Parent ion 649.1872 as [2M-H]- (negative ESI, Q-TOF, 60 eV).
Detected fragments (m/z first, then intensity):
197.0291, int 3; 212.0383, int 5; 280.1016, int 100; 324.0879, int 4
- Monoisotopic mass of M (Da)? 325.0984
- Chemical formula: C15H19NO5S
- What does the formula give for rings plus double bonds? 7
- What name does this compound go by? (3R)-1-(3,4-dihydro-2H-1-benzopyran-6-sulfonyl)piperidine-3-carboxylic acid
- Structure, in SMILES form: O=C(O)C1CCCN(S(=O)(=O)c2ccc3c(c2)CCCO3)C1
